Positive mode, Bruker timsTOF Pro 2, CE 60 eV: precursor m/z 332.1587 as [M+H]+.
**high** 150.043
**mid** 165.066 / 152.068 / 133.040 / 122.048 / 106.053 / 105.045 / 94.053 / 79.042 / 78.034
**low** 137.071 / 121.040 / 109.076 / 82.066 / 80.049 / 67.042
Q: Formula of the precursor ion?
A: C15H21F3N3O2+
Q: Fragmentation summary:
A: 165.066 C8H9N2O2+; 150.043 C7H6N2O2+; 106.053 C6H6N2+; 105.045 C6H5N2+; 94.053 C5H6N2+
Q: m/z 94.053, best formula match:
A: C5H6N2+
Q: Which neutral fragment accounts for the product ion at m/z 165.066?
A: C7H12F3N
Q: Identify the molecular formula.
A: C15H20F3N3O2
Q: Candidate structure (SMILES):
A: COc1ncc(C)cc1NC(=O)N1CCC(C(F)(F)F)C1(C)C
